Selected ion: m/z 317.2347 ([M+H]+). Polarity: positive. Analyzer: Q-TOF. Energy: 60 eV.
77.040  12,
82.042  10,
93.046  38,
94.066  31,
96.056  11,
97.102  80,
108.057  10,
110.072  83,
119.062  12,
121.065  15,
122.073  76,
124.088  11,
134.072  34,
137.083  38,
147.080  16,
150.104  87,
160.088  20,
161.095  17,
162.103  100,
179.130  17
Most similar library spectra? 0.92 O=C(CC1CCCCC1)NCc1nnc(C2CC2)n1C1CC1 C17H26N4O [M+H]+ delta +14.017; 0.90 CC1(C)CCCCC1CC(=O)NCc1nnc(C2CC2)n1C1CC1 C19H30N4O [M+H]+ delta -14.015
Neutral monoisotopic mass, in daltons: 316.2263
Give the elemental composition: C18H28N4O
Top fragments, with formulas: 162.103 C9H12N3+; 150.104 C8H12N3+; 110.072 C5H8N3+
Substructures: amide
Identity: N-[(4,5-dicyclopropyl-4H-1,2,4-triazol-3-yl)methyl]-2-(1-methylcyclohexyl)acetamide
What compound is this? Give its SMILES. CC1(CC(=O)NCc2nnc(C3CC3)n2C2CC2)CCCCC1
